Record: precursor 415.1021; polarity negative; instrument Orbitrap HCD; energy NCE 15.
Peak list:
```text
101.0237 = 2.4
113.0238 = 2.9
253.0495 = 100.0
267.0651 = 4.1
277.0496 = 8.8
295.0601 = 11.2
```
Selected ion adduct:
[M-H]-
What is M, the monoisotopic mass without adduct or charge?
416.1107
Peak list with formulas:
295.0601 C17H11O5-; 277.0496 C17H9O4-; 267.0651 C16H11O4-; 253.0495 C15H9O4-
What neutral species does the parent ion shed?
C6H10O5 (an anhydrohexose) to 253.0495
MolecularFormula:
C21H20O9
Chemical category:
Anthracenes
What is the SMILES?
Cc1cc(O)c2c(c1)C(=O)c1cccc(OC3OC(CO)C(O)C(O)C3O)c1C2=O
Identity:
Chrysophanol-8-O-beta-D-glucopyranoside
